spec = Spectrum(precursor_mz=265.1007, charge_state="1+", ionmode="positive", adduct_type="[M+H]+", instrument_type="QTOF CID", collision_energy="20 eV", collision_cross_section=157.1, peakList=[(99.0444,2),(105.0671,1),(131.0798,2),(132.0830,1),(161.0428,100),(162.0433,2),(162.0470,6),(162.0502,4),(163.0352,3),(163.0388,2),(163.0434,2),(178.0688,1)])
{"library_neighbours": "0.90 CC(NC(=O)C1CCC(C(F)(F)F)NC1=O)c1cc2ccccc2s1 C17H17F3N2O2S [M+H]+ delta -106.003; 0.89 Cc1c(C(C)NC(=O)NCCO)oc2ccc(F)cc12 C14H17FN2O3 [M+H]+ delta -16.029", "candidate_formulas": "C13H16N2O2S (+0.7 ppm), C12H18ClFO3 (+2.2 ppm), C14H17O3P (+7.2 ppm), C13H13FN2O3 (+9.1 ppm); 25 CHNOPSFCl formulas within 10 ppm", "formula": "C13H16N2O2S", "fragments": "162.0502 C10H10S+; 161.0428 C10H9S+", "groups": "alcohol; urea; benzene ring; thiophene", "smiles": "CC(NC(=O)NCCO)c1csc2ccccc12", "name": "1-[1-(1-benzothiophen-3-yl)ethyl]-3-(2-hydroxyethyl)urea"}
